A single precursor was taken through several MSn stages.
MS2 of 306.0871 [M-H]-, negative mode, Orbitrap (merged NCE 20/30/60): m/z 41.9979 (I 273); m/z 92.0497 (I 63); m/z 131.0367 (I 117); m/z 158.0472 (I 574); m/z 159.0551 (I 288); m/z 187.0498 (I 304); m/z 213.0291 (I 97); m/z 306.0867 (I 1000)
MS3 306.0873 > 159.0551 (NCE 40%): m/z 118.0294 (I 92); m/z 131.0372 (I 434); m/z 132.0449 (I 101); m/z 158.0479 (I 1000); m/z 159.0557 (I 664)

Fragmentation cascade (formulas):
C17H12N3O3- -(C8H5NO2)-> C9H7N2O-
Top-ranked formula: C17H13N3O3. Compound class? Anilides. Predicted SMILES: Nc1nc2cc3c(cc2cc1C(=O)Nc1ccccc1)OCO3.
